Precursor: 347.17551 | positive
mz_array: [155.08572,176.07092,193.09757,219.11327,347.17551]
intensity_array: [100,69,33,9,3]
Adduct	[M+H]+
Formula	C22H22N2O2
Precursor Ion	C22H23N2O2+
Fragments	219.11327 C12H15N2O2+; 193.09757 C10H13N2O2+; 176.07092 C10H10NO2+; 155.08572 C12H11+
Rdbe	13
Smiles	CC(=O)Nc1ccc(C)c(C(=O)NC(C)c2cccc3ccccc23)c1
Name	PLpro inhibitor
Instrument	Orbitrap ID-X
Collision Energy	NCE 15%
